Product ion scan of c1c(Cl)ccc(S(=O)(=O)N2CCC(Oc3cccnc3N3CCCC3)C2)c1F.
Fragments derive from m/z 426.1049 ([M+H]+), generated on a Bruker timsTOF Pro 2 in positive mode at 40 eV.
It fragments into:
109.0531 2
122.0606 3
123.0561 12
136.0633 2
163.0873 10
164.0950 6
165.1027 100
192.9529 12
262.0106 4
426.1062 24
CCS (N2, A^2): 191.6
